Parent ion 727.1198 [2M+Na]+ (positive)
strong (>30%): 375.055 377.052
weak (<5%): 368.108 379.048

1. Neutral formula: C16H17ClN2O3S
2. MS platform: Bruker timsTOF Pro 2
3. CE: 20 eV
4. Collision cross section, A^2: 247.1
